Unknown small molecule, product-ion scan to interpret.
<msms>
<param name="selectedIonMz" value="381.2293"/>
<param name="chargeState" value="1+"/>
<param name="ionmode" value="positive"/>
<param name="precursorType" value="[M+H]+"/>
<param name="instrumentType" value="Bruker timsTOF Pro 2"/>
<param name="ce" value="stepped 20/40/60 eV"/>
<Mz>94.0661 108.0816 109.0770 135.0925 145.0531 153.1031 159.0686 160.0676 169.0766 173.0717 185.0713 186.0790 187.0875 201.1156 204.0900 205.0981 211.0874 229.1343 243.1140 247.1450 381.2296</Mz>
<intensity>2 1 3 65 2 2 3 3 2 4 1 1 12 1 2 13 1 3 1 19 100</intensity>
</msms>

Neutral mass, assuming [M+H]+: 381.2293 - 1.0073 = 380.2220 Da.
Only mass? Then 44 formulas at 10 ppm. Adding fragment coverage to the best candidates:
C22H28N4O2 +2.1 ppm, 98%
C15H25FN10O +6.2 ppm, 97%
C19H32N4O2S -6.8 ppm, 96%
Most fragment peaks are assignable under C22H28N4O2, so it is kept (+2.1 ppm, RDBE 11).
Reading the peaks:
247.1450 C14H19N2O2+, loss of C8H10N2
229.1343 C14H17N2O+, loss of C8H12N2O
187.0875 C11H11N2O+, loss of C11H18N2O
173.0717 C10H9N2O+, loss of C12H20N2O
135.0925 C8H11N2+, loss of C14H18N2O2
Result: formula C22H28N4O2, SMILES CCCOc1cccc2c(N3CCOC(Cn4nc(C)cc4C)C3)ccnc12
Exact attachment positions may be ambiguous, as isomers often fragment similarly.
